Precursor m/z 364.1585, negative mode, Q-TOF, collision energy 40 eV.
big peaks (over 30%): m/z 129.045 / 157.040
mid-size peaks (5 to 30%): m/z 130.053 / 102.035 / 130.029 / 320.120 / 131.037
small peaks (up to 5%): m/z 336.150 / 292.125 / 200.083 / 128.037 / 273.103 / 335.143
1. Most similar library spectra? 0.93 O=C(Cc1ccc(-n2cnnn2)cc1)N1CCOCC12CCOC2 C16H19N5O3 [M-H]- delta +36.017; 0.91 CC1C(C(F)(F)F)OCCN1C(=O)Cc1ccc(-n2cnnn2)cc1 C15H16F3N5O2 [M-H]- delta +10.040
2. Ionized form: [M-H]-
3. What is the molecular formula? C20H20FN5O
4. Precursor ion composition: C20H19FN5O-
5. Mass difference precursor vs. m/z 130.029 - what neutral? C12H15FN4
6. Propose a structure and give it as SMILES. N1(C(=O)Cc2ccc(-n3cnnn3)cc2)CCC(C)(c2cccc(F)c2)C1
